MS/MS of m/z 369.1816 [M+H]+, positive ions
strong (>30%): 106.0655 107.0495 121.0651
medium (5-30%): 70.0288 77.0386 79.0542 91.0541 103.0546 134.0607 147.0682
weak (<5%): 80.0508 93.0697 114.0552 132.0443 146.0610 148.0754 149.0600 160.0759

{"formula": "C21H24N2O4", "precursor_ion": "C21H25N2O4+", "fragments": "134.0607 C8H8NO+, 121.0651 C8H9O+, 107.0495 C7H7O+, 106.0655 C7H8N+, 103.0546 C8H7+, 79.0542 C6H7+, 77.0386 C6H5+, 70.0288 C3H4NO+", "diagnostic_ions": "91.0541 = benzyl/tropylium; 77.0386 = phenyl", "rdbe": "11", "smiles": "Cc1c(NC(=O)CCc2ccccc2O)cccc1C(=O)N1CCOCC1", "name": "3-(2-hydroxyphenyl)-N-[2-methyl-3-(morpholine-4-carbonyl)phenyl]propanamide", "instrument": "Bruker timsTOF Pro 2", "collision_energy": "60 eV", "ccs": "189.9"}
